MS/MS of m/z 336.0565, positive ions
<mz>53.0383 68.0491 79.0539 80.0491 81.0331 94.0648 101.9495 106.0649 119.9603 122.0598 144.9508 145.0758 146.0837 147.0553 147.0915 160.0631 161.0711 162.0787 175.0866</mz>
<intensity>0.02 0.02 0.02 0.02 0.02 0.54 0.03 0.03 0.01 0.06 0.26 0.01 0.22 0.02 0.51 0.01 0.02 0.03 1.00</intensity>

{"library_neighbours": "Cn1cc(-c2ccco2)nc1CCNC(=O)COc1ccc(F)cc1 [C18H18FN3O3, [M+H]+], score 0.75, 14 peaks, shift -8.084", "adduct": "[M+H]+", "neutral_mass": "335.0495", "candidate_formulas": "C13H7F6N3O (-0.3 ppm), C15H14ClN3O2S (-0.9 ppm), C12H17NO6S2 (-1.5 ppm), C13H8ClF2N7 (-1.7 ppm); 46 CHNOPSFCl formulas within 5 ppm", "formula": "C15H14ClN3O2S", "smiles": "Cn1cc(-c2ccco2)nc1CCNC(=O)c1ccc(Cl)s1", "instrument": "Orbitrap ID-X", "collision_energy": "NCE 60%"}
